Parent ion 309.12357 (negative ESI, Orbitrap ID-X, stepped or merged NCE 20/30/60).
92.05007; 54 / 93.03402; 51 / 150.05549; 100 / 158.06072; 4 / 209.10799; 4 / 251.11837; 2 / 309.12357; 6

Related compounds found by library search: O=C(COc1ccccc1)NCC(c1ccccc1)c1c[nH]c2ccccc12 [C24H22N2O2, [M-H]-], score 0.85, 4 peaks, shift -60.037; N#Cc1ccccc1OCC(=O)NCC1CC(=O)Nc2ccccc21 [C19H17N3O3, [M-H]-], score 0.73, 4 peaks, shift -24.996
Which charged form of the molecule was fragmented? [M-H]-
Top-ranked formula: C18H18N2O3
Please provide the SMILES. O=C(COc1ccccc1)NC1CC(=O)N(c2ccccc2)C1
